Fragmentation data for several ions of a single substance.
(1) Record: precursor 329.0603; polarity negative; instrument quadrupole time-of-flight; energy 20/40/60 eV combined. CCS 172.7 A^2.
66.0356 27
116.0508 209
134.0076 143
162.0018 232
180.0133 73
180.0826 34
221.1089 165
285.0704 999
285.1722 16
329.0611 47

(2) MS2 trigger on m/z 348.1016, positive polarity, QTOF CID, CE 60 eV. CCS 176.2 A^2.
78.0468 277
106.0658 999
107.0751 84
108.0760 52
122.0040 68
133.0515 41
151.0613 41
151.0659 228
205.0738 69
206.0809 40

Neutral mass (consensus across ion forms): 330.0676 from 329.0603 as [M-H]-, 330.0678 from 348.1016 as [M+NH4]+
1. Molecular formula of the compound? C16H14N2O4S
2. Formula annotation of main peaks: from the [M-H]- precursor, 285.0704 C15H13N2O2S-, 180.0133 C8H6NO2S-, 162.0018 C8H4NOS-, 134.0076 C7H4NS-, 116.0508 C8H6N-
3. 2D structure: Cc1ccc(C#N)cc1S(=O)(=O)Nc1cccc(CC(=O)O)c1
